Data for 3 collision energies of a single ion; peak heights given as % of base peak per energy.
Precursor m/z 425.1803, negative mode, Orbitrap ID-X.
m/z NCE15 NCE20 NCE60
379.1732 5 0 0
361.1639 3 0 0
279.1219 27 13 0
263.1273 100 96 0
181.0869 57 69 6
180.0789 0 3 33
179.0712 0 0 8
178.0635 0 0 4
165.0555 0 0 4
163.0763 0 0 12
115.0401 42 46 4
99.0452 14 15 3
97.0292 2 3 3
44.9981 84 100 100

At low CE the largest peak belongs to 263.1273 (C15H19O4-); by high CE, 44.9981 (CHO2-) is largest.
adduct	[M+HCOO]-
formula	C20H28O7
class	Prenol lipids / Monoterpenoids
np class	Terpenoids / Sesquiterpenoids
smiles	CC=C(C)C(=O)OC1C=C(CO)C(=O)C(OC(=O)C(C)=CCO)C1C(C)C
